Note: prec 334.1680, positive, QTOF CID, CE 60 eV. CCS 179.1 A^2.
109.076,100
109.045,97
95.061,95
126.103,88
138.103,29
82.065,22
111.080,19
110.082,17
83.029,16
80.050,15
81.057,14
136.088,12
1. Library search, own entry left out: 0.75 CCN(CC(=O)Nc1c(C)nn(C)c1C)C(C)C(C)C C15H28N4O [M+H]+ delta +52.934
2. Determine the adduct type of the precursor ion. [M+H]+
3. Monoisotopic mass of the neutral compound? 333.1601
4. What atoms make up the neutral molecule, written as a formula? C16H20FN5O2
5. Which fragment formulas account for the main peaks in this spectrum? 138.103 C7H12N3+; 126.103 C6H12N3+; 109.076 C6H9N2+; 109.045 C7H6F+; 95.061 C5H7N2+
6. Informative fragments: 109.045 = fluorobenzyl
7. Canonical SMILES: Cc1nn(C)c(C)c1NC(=O)CNC(=O)NCc1ccc(F)cc1
8. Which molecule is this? 2-({[(4-fluorophenyl)methyl]carbamoyl}amino)-N-(1,3,5-trimethyl-1H-pyrazol-4-yl)acetamide
